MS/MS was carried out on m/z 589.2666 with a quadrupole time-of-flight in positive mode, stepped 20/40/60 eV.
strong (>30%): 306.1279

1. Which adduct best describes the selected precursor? [2M+Na]+
2. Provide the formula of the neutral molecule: C15H19F2NO2
